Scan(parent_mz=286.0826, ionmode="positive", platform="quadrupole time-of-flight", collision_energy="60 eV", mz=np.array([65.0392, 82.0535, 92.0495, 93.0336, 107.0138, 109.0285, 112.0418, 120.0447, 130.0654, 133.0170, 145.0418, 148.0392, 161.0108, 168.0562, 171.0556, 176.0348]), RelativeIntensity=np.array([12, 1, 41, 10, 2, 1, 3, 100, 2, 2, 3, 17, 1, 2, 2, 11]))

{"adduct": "[M+H]+", "precursor_ion": "C14H12N3O4+", "formula": "C14H11N3O4", "smiles": "Cn1c(=O)oc2c(C(=O)Nc3ccncc3O)cccc21", "name": "N-(3-hydroxypyridin-4-yl)-3-methyl-2-oxo-2,3-dihydro-1,3-benzoxazole-7-carboxamide"}
